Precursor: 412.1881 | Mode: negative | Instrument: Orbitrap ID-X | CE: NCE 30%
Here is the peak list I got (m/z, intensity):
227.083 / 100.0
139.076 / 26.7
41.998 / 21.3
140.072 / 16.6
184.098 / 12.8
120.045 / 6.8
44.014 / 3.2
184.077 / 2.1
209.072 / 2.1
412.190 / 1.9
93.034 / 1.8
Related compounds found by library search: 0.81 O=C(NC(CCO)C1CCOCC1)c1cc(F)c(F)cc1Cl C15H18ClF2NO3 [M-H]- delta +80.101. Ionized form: [M-H]-. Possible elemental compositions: C22H27N3O5 (+0.7 ppm), C12H25F2N9O5 (+1.7 ppm), C15H30ClF2N7S (+3.3 ppm); 46 CHNOPSFCl formulas within 5 ppm. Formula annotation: C22H27N3O5. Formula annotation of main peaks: 227.083 C13H11N2O2-, 184.098 C9H14NO3-, 140.072 C7H10NO2-, 139.076 C8H11O2-, 41.998 CNO-. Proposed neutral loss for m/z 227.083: C9H15NO3. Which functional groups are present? amide; alcohol; urea; benzene ring. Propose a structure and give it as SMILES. NC(=O)c1ccccc1Oc1ccc(NC(=O)NC(CCO)C2CCOCC2)cc1.
